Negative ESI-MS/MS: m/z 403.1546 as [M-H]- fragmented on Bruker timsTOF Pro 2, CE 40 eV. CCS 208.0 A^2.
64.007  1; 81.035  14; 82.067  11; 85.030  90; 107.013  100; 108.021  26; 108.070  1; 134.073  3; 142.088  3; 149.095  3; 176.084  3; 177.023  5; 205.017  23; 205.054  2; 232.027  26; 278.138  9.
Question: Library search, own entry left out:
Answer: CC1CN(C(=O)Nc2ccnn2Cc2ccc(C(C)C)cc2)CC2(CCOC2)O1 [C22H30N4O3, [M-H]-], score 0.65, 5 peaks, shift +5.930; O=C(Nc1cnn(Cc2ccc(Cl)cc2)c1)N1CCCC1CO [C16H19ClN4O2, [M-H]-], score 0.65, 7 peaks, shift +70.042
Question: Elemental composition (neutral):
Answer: C20H25ClN4O3
Question: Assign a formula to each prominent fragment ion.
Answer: 232.027 C11H7ClN3O-, 108.021 C4H2N3O-, 85.030 C4H5O2-, 82.067 C5H8N-, 81.035 C5H5O-
Question: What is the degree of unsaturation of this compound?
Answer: 10
Question: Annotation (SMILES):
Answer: C1N(C(=O)Nc2cnn(Cc3ccc(Cl)cc3)c2)CC2(CCOC2)OC1(C)C
